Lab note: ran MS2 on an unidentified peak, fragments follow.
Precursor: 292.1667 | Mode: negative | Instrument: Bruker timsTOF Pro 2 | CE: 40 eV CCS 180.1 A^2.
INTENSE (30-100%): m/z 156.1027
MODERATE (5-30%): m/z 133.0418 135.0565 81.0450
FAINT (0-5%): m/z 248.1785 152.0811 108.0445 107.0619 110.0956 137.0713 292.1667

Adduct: [M-H]-
Neutral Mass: 293.1739
Fragments: 156.1027 C8H14NO2-; 135.0565 C7H7N2O-; 133.0418 C7H5N2O-
Formula: C15H23N3O3
Smiles: C(=O)(CCc1ccnn1C)N1CCCC(CCC(=O)O)C1
